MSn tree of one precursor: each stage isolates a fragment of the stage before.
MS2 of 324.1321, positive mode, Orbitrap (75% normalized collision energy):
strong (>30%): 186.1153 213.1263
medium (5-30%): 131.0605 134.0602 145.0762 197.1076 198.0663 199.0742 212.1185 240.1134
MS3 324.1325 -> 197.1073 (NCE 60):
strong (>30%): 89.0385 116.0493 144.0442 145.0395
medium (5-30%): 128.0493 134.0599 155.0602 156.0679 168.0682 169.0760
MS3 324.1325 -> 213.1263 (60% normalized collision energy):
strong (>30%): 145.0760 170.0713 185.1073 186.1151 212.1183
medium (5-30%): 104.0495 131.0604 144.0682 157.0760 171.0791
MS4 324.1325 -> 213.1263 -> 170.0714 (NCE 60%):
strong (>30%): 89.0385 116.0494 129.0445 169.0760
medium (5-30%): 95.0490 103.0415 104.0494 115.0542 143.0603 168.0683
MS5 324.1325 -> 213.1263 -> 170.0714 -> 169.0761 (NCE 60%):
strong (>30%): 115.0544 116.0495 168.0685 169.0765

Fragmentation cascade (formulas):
C16H17F3N3O+ -(C3H4F3NO)-> C13H13N2+
Adduct: [M+H]+
Formula: C16H16F3N3O
Smiles: O=C(CC(F)(F)F)Nc1cccc(-c2cn3c(n2)CCCC3)c1
Name: 3,3,3-trifluoro-N-(3-{5H,6H,7H,8H-imidazo[1,2-a]pyridin-2-yl}phenyl)propanamide
